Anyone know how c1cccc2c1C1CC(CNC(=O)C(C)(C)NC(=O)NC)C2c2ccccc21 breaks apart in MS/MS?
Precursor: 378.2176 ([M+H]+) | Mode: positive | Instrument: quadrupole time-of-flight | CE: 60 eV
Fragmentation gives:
m/z 178.0782;100.0 "C14H10+" / 191.0861;20.1 "C15H11+" / 219.1173;17.0 "C17H15+" / 98.0973;14.0 "C6H12N+" / 204.0939;13.8 "C16H12+" / 91.0551;10.8 "C7H7+" / 203.0859;4.4 "C16H11+" / 141.0702;3.4 "C11H9+".
CCS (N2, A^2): 194.9
